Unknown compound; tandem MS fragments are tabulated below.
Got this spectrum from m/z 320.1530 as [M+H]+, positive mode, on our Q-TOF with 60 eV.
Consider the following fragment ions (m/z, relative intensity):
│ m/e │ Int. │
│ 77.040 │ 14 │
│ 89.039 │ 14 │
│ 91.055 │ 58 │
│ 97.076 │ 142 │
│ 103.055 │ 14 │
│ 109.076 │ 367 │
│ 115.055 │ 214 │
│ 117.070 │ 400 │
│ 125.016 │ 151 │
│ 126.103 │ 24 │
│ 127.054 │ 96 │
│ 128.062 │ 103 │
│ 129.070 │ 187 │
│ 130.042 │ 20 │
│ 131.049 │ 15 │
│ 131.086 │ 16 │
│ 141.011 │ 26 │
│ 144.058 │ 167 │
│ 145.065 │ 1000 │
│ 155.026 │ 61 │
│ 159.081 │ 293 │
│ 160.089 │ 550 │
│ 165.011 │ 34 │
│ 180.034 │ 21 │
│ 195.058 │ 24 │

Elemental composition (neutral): C17H22ClN3O
Structure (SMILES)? COc1ccc(Cl)c2c1CCCC2NCc1cc(C)nn1C
Annotated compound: 8-chloro-N-[(1,3-dimethyl-1H-pyrazol-5-yl)methyl]-5-methoxy-1,2,3,4-tetrahydronaphthalen-1-amine
